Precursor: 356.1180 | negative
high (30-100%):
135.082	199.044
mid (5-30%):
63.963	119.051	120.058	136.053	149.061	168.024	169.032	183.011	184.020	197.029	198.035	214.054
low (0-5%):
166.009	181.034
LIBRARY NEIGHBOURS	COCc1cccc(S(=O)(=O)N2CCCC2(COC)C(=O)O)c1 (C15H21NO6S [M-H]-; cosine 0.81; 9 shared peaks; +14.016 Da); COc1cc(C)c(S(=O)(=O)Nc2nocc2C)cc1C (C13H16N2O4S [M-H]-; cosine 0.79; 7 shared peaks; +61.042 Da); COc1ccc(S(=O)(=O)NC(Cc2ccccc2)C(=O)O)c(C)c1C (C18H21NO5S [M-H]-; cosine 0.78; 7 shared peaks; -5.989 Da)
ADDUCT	[M-H]-
CANDIDATE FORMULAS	C14H23ClF3N3S (-0.2 ppm), C16H23NO6S (+1.9 ppm), C11H21ClF5N3O2 (+2.9 ppm), C17H16F5N3 (-3.3 ppm); 73 CHNOPSFCl formulas within 10 ppm
FORMULA	C16H23NO6S
SMILES	COCC1(C(=O)O)CCCN1S(=O)(=O)c1ccc(OC)c(C)c1C
INSTRUMENT	Bruker timsTOF Pro 2
COLLISION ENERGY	40 eV
CCS	178.3
